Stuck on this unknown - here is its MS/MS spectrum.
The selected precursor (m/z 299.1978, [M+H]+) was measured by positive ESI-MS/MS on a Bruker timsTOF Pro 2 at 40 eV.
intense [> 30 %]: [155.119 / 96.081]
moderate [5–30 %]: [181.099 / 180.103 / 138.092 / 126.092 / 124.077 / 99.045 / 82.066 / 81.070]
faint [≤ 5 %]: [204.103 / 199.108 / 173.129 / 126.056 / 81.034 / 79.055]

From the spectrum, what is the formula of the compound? C15H26N2O4. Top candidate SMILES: C(C)OC1CC(C(=O)N2CCCC(O)(CC(=O)NC)C2)C1.
